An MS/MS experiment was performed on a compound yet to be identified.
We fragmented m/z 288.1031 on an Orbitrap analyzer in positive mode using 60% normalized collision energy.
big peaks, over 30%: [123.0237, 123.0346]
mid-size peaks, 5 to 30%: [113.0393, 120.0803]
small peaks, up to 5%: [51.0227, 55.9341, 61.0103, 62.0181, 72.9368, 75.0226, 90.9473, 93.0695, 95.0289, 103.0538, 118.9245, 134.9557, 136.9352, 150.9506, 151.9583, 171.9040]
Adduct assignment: [M+H]+. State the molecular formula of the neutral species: C16H14FNO3. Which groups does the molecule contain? carboxylic acid, amide, benzene ring, aryl fluoride. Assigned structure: N(C(=O)c1ccc(F)cc1)C(Cc1ccccc1)C(=O)O.
